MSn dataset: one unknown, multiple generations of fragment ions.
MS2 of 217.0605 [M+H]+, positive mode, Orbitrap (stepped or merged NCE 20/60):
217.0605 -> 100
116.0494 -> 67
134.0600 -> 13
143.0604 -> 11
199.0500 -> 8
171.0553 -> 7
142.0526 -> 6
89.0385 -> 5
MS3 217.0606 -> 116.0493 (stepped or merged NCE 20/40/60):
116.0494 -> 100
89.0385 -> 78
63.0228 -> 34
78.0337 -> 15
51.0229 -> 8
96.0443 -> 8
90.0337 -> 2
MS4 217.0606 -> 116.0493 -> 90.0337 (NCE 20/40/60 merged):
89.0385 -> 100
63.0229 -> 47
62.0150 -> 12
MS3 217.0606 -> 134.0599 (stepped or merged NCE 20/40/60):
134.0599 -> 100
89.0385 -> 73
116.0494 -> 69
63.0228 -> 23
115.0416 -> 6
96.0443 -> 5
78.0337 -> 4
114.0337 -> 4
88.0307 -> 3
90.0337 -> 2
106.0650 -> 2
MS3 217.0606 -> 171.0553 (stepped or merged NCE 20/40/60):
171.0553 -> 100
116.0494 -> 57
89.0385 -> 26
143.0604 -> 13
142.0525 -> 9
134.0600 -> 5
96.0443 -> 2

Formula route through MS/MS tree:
C11H9N2O3+ -(CH2O2)-> C10H7N2O+
{"formula": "C11H8N2O3", "smiles": "c1(C(=O)O)ccc(-c2ccccn2)[nH]c1=O"}
